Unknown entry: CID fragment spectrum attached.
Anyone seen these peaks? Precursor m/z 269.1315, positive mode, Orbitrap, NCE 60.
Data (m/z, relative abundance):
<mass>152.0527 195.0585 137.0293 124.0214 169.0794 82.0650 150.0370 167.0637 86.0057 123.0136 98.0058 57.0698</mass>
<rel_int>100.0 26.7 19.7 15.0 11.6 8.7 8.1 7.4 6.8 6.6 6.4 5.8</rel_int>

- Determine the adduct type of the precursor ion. [M+H]+
- What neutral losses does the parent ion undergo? C5H8O2 (C5H8O2 (Boc group as isobutene + CO2)) to 169.0794
- Assigned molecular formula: C13H20N2O2S
- Propose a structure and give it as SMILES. O=C(OC(C)(C)C)N1CCC(c2nccs2)CC1
